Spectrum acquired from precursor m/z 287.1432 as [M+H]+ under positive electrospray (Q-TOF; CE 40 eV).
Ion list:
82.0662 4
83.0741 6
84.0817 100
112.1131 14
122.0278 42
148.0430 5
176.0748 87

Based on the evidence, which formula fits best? C13H22N2O3S. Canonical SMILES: C#CC(C)(C)NC(=O)C1CCCN(S(=O)(=O)CC)C1.
